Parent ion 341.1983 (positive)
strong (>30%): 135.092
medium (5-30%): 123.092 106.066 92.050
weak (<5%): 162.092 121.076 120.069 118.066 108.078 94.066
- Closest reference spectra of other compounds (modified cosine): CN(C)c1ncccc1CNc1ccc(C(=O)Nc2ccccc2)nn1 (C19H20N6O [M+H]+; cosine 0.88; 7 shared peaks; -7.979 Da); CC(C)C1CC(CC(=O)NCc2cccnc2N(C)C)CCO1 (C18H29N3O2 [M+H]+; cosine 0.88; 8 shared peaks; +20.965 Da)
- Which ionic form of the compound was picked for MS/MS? [M+H]+
- Formula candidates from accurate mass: C10H26FN8O2P (+2.9 ppm), C19H24N4O2 (+3.2 ppm), C9H28N10S2 (-8.7 ppm), C13H29ClN4O4 (+9.7 ppm); 35 CHNOPSFCl formulas within 10 ppm
- Which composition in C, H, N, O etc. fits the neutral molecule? C19H24N4O2
- Identify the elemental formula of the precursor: C19H25N4O2+
- Peak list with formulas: 135.092 C8H11N2+, 123.092 C7H11N2+, 106.066 C7H8N+, 92.050 C6H6N+
- Structure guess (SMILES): c1ccc(CNC(=O)C(NC(=O)CC)c2ccccc2)c(N(C)C)n1
- Instrument: Bruker timsTOF Pro 2
- CE: 40 eV
- Collision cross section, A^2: 182.5
